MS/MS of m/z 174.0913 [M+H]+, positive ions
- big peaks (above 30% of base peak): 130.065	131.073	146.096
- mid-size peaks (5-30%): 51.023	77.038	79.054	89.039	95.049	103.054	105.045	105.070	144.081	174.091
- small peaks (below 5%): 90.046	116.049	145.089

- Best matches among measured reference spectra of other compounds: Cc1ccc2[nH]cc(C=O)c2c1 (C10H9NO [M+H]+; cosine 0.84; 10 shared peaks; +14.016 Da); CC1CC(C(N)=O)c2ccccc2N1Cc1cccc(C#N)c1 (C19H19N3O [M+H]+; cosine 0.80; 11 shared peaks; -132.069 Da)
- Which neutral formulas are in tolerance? C11H11NO (-0.2 ppm)
- Empirical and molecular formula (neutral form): C11H11NO
- SMILES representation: Cc1cccc2c(C=O)cn(C)c12
- Can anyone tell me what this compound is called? 1,7-dimethyl-1H-indole-3-carbaldehyde
- Which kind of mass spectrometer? Orbitrap ID-X, MSn scans merged into one pseudo-MS2
- Which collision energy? NCE 20/30/40/60 merged
